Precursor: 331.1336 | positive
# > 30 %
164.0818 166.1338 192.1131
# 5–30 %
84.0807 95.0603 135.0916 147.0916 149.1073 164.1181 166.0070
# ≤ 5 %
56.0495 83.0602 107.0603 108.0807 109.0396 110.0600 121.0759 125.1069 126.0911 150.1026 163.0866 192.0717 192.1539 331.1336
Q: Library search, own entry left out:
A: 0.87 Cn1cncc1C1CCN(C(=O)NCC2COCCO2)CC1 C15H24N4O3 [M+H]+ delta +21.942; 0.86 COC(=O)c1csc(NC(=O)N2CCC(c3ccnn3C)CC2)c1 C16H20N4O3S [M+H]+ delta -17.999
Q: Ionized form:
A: [M+H]+
Q: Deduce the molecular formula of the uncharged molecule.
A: C15H18N6OS
Q: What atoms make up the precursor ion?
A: C15H19N6OS+
Q: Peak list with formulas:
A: 192.1131 C10H14N3O+, 166.1338 C9H16N3+, 166.0070 C6H4N3OS+, 164.0818 C8H10N3O+, 149.1073 C9H13N2+
Q: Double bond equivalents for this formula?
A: 10
Q: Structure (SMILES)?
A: Cc1nsc(NC(=O)N2CCC(c3cnn(C)c3)CC2)c1C#N
Q: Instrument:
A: Orbitrap ID-X
Q: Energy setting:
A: 30% (normalized)
